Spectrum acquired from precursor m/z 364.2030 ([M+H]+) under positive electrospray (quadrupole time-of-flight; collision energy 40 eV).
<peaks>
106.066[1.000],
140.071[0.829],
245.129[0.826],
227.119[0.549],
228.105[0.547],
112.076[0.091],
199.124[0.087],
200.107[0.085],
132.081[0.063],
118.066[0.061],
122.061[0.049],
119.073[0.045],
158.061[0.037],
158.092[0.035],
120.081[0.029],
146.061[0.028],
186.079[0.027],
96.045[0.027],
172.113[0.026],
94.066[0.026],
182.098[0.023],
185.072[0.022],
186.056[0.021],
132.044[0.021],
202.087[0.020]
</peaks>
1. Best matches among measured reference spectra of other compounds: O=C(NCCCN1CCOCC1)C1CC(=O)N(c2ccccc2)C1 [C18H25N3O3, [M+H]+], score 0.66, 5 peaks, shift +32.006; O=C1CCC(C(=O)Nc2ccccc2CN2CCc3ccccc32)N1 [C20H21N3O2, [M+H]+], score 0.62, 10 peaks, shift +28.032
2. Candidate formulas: C21H30ClNO2 (-2.2 ppm), C22H25N3O2 (+2.9 ppm), C17H25F4N3O (+6.5 ppm), C27H25N (-8.2 ppm); 41 CHNOPSFCl formulas within 10 ppm
3. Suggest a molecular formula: C22H25N3O2
4. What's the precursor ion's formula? C22H26N3O2+
5. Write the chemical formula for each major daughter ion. 245.129 C14H17N2O2+; 228.105 C14H14NO2+; 227.119 C14H15N2O+; 200.107 C13H14NO+; 199.124 C13H15N2+; 140.071 C7H10NO2+; 112.076 C6H10NO+; 106.066 C7H8N+
6. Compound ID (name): N-{2-[(2,3-dihydro-1H-indol-1-yl)methyl]phenyl}-2-methyl-6-oxopiperidine-4-carboxamide
7. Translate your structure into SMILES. c1(NC(=O)C2CC(=O)NC(C)C2)ccccc1CN1CCc2ccccc21
